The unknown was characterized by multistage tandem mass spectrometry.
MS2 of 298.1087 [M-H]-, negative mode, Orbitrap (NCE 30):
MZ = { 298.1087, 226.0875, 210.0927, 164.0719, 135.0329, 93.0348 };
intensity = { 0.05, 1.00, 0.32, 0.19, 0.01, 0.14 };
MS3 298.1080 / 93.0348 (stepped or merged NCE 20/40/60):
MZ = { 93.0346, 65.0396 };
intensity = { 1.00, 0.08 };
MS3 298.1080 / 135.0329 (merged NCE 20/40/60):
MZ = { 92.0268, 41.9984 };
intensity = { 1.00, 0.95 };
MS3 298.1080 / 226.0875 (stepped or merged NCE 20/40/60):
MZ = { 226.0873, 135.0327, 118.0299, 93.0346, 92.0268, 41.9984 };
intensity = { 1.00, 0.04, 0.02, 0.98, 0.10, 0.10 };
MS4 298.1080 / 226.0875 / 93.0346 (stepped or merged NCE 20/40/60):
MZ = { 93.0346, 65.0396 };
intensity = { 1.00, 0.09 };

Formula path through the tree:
C17H16NO4-, minus C11H11NO3 gives C6H5O-
C17H16NO4-, minus C10H11O2 gives C7H5NO2-
C17H16NO4-, minus C3H4O2 gives C14H12NO2-, minus C8H7NO gives C6H5O-
{"formula": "C17H17NO4", "smiles": "CCOc1ccc(C(=O)NCc2cccc(C(=O)O)c2)cc1"}
